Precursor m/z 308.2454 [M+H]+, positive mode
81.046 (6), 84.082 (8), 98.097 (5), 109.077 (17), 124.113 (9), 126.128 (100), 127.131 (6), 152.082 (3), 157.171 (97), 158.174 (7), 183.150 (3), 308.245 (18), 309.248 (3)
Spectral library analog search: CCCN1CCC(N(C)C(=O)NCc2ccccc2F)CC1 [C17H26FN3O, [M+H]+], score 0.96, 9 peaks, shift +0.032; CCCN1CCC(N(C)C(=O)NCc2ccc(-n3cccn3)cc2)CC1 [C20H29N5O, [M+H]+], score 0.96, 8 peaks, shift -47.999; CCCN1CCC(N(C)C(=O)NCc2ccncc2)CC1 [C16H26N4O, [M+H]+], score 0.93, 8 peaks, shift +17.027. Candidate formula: C16H29N5O. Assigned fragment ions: 157.171 C9H21N2+, 126.128 C8H16N+, 124.113 C8H14N+, 109.077 C6H9N2+, 84.082 C5H10N+. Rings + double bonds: 5. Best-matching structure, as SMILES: CCCN1CCC(N(C)C(=O)NCc2ccn(CC)n2)CC1. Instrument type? Bruker timsTOF Pro 2. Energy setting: stepped 20/40/60 eV. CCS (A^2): 178.9.
